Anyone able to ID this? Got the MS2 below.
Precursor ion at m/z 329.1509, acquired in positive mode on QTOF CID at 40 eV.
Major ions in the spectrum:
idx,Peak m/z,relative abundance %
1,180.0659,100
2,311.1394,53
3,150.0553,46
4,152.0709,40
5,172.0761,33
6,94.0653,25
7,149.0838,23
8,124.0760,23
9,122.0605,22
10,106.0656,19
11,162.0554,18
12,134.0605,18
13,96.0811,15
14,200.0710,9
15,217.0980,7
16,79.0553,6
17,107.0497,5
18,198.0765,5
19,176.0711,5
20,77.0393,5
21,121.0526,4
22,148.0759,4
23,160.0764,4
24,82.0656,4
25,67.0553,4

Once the [M+H]+ adduct is accounted for, M = 329.1509 - 1.0073 = 328.1436 Da.
Note: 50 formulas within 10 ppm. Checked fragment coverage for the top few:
C15H21FN2O5 +0.5 ppm, 79%
C18H20N2O4 +4.0 ppm, 98%
C13H21ClN6O2 +6.6 ppm, 88%
C12H21N6O3P +7.2 ppm, 95%
Fragment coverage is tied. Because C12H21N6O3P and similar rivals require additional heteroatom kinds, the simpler C18H20N2O4 is chosen (+4.0 ppm; RDBE 10).
Fragment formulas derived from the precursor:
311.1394 C18H19N2O3+, loss of water (H2O)
180.0659 C9H10NO3+, loss of C9H11NO
152.0709 C8H10NO2+, loss of C10H11NO2
150.0553 C8H8NO2+, loss of C10H13NO2
94.0653 C6H8N+, loss of C12H13NO4
Fragment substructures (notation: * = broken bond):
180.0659 *C(=O)c1coc(C2CCOCC2)n1
152.0709 *c1coc(C2CCOCC2)n1
150.0553 *c1coc(C2CCOCC2)n1
Structure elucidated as O1CCCc2cc(NC(=O)c3coc(C4CCOCC4)n3)ccc21; its formula is C18H20N2O4.
